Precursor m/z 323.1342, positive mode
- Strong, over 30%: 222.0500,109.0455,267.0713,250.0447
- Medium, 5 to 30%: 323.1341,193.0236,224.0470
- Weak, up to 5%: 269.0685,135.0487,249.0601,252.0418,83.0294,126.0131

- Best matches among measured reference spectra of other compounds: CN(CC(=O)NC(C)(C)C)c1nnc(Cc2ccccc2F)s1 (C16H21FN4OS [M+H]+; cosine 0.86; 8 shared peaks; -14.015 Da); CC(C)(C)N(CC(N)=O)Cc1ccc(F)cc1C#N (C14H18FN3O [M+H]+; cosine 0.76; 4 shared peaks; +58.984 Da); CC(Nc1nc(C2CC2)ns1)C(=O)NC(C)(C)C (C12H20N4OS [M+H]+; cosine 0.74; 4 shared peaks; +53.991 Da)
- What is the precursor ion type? [M+H]+
- Give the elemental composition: C15H19FN4OS
- Give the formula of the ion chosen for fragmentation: C15H20FN4OS+
- What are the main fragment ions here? 267.0713 C11H12FN4OS+, 250.0447 C11H9FN3OS+, 222.0500 C10H9FN3S+, 193.0236 C9H6FN2S+, 109.0455 C7H6F+
- Annotated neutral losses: C4H8 (butene) to 267.0713
- Canonical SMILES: CC(C)(C)NC(=O)CNc1nnc(Cc2ccc(F)cc2)s1
- Which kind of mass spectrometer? Bruker timsTOF Pro 2
- Energy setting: 20/40/60 eV combined
- Collision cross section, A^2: 183.3
